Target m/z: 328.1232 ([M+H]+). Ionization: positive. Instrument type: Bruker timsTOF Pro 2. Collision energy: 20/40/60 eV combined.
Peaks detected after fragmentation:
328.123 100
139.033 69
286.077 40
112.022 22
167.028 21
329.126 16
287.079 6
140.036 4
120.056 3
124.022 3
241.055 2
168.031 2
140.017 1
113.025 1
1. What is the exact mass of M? 327.1154
2. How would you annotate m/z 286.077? C13H12N5OS+
3. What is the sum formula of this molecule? C16H17N5OS
4. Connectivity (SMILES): Cc1csc(-c2cnc(C=Cc3ccnn3C(C)C)[nH]c2=O)n1
